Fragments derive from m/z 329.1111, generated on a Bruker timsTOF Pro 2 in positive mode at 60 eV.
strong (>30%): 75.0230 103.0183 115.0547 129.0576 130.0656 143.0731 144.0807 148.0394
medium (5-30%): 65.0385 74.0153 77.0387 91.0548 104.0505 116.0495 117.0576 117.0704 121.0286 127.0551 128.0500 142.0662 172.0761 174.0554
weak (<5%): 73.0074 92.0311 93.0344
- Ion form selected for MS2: [M+H]+
- MolecularFormula: C15H15F3N2O3
- Give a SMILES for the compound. O=C(COC(=O)c1ccc(N2CC=CC2)cc1)NCC(F)(F)F
